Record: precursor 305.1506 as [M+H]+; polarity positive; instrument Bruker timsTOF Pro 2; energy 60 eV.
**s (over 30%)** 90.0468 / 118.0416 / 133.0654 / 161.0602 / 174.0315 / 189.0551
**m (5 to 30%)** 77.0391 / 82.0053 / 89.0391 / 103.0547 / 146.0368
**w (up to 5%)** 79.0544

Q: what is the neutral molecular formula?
C16H20N2O4
Give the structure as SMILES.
COc1ccc2oc(C)c(C(=O)NCCC(=O)N(C)C)c2c1
